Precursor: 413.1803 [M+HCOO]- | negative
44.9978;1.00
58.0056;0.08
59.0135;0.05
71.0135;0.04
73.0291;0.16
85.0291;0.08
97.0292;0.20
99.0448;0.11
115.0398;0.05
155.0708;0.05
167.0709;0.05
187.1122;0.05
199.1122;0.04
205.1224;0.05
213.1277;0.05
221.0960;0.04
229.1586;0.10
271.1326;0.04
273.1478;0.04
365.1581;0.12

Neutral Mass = 368.1835
Formula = C19H28O7
Fragments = 229.1586 C16H21O-; 99.0448 C5H7O2-; 97.0292 C5H5O2-; 73.0291 C3H5O2-; 44.9978 CHO2-
Diagnostic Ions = 59.0135 = acetate or sugar cross-ring ion
Class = Terpene lactones
Np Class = Terpenoids; Triterpenoids
Smiles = C=C1CC(O)C(O)C2(C)C1C(O)C1OC(=O)C3C(C)C(O)C(O)C2C13C
Name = Longilactone, delta-4(18)-Isomer, 2alpha-alcoho
Reported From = Eurycoma longifolia
Instrument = Orbitrap ID-X
Collision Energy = NCE 60%
